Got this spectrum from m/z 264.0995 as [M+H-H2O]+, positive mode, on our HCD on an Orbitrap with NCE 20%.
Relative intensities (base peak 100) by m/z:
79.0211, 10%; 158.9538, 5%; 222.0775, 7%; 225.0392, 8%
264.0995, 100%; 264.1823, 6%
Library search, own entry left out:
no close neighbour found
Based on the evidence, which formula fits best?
C13H11N7O
Total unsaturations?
12
Structure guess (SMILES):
Nc1nccnc1C(=O)Nc1ccccc1-c1ncn[nH]1
